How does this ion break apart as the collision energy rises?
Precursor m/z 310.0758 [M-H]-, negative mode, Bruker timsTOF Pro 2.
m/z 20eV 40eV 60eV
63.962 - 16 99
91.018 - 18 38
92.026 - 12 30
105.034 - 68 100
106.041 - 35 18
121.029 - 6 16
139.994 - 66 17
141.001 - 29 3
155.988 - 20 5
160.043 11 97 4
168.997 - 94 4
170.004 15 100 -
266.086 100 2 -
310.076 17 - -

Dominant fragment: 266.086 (C13H16NO3S-) at low energy, 105.034 (C7H5O-) at high energy.
1. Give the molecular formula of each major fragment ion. 266.086 C13H16NO3S-; 170.004 C7H6O3S-; 168.997 C7H5O3S-; 160.043 C6H10NO2S-; 155.988 C6H4O3S-; 141.001 C6H5O2S-; 139.994 C6H4O2S-; 121.029 C7H5O2-
2. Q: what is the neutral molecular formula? C14H17NO5S
3. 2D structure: C=CCN(C1CC1)S(=O)(=O)c1ccc(C(=O)O)cc1OC
